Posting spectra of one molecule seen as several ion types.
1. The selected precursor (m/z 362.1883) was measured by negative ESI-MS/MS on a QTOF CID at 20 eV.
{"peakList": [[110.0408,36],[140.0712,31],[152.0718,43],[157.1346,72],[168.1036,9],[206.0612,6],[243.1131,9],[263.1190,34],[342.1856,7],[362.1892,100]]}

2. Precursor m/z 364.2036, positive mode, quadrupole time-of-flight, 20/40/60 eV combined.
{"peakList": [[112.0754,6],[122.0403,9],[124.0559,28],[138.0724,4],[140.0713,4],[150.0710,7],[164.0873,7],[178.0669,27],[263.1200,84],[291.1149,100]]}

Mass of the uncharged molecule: 363.1956 from 362.1883 as [M-H]-; 363.1963 from 364.2036 as [M+H]+.
- Best-fit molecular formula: C19H26FN3O3
- Fragmentation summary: from the [M-H]- precursor, 243.1131 C14H15N2O2-, 157.1346 C8H17N2O-, 152.0718 C8H10NO2-, 140.0712 C7H10NO2-, 110.0408 C6H5FN-
- Write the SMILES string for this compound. CCN(CC(=O)NC(C)(C)C)C(=O)C1CC(=O)N(c2ccccc2F)C1
